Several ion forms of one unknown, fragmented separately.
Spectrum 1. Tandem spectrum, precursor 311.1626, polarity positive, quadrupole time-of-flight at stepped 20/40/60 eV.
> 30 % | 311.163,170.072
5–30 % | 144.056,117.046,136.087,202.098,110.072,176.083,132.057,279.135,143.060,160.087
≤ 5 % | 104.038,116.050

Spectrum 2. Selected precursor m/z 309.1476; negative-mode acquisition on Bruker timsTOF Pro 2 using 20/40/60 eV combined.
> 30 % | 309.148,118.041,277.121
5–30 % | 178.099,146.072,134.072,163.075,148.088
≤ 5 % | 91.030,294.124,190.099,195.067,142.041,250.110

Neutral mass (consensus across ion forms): 310.1553 from 311.1626 as [M+H]+; 310.1549 from 309.1476 as [M-H]-
What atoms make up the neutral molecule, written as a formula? C16H18N6O. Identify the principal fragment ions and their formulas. from the [M-H]- precursor, 277.121 C15H13N6-, 178.099 C9H12N3O-, 146.072 C8H8N3-, 134.072 C7H8N3-, 118.041 C6H4N3-. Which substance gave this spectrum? 5-[(2S,4R)-2-(3-cyclopropyl-1H-1,2,4-triazol-5-yl)-4-methoxypyrrolidin-1-yl]pyridine-2-carbonitrile. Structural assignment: c1(C2CC(OC)CN2c2ccc(C#N)nc2)nc(C2CC2)n[nH]1.
